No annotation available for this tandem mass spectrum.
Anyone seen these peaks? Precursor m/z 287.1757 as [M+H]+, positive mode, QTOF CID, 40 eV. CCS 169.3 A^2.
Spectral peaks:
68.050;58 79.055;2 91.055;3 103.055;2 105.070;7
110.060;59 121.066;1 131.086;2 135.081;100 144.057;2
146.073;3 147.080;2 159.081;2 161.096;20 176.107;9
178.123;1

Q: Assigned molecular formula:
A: C17H22N2O2
Q: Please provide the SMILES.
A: COc1ccc2c(c1)CCCN(Cc1c(C)noc1C)C2
